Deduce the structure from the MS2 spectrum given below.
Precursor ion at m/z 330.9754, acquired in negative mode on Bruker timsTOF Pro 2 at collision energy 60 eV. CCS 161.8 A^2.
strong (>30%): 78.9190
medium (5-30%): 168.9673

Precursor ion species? [M-H]-
Deduce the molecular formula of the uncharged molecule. C11H13BrN2O3S
Sum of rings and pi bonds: 6
Known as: 1-(4-bromo-2-methylbenzenesulfonamido)cyclopropane-1-carboxamide
Structural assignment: Cc1cc(Br)ccc1S(=O)(=O)NC1(C(N)=O)CC1
